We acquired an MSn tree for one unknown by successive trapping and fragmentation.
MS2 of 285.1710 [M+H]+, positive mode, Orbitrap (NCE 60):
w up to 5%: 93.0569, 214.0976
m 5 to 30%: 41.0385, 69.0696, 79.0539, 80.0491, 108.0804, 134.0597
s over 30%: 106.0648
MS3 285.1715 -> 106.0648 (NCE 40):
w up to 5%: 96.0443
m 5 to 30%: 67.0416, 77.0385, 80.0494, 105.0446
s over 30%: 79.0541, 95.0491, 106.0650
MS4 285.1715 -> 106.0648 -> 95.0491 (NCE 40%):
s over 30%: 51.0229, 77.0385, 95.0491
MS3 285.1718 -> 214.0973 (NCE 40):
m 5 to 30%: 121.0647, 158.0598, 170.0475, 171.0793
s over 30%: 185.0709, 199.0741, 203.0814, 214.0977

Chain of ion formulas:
C16H21N4O+ -(C9H13N3O)-> C7H8N+
C16H21N4O+ -(C4H9N)-> C12H12N3O+
1. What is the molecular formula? C16H20N4O
2. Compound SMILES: CC(C1CC1)n1cc(NC(=O)c2cc[nH]c2C2CC2)cn1
